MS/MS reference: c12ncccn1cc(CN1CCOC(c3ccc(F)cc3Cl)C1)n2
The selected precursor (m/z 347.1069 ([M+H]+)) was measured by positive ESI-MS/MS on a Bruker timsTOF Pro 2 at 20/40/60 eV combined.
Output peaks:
```
MZ=79.029|INT=6
MZ=101.039|INT=4 = C8H5+
MZ=120.056|INT=88 = C6H6N3+
MZ=121.053|INT=11
MZ=134.072|INT=17 = C7H8N3+
MZ=135.059|INT=8
MZ=136.057|INT=4 = C8H7FN+
MZ=143.006|INT=17 = C7H5ClF+
MZ=148.056|INT=11 = C9H7FN+
MZ=157.022|INT=8 = C8H7ClF+
MZ=162.072|INT=16 = C10H9FN+
MZ=169.018|INT=3
MZ=198.048|INT=20 = C10H10ClFN+
MZ=228.059|INT=33 = C11H12ClFNO+
MZ=347.108|INT=100 = C17H17ClFN4O+
```
